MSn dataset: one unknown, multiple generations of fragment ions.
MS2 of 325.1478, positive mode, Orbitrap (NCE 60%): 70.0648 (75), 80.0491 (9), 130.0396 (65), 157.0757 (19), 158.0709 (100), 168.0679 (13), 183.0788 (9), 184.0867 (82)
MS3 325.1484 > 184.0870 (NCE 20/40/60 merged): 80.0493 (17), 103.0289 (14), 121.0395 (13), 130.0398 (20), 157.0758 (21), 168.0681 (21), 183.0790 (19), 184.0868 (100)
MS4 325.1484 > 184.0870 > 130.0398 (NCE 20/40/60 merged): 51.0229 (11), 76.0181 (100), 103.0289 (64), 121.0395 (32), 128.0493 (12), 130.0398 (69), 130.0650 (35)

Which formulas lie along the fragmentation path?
C18H21N4S+ -(C7H11NS)-> C11H10N3+ -(C4H6)-> C7H4N3+
adduct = [M+H]+
formula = C18H20N4S
smiles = N#Cc1ncccc1N1CCC(N2CCc3sccc3C2)CC1
